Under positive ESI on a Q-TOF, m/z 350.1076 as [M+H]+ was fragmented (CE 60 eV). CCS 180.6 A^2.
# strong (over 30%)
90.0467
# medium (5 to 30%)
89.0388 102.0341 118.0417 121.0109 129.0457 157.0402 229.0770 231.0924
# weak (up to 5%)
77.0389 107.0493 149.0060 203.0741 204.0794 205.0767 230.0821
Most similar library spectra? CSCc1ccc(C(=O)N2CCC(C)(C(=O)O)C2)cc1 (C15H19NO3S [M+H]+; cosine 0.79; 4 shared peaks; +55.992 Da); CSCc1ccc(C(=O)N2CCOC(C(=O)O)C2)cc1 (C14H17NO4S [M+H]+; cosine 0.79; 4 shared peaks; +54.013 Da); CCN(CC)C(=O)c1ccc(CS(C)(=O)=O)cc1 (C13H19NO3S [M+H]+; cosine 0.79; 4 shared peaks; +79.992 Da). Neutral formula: C18H15N5OS. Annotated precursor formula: C18H16N5OS+. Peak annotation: 157.0402 C9H5N2O+, 121.0109 C7H5S+, 102.0341 C7H4N+, 90.0467 C7H6+, 89.0388 C7H5+. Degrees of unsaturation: 14. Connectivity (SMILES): c1(C(=O)Nc2cc(C#N)ccc2C)ccc(CSc2nnc[nH]2)cc1.
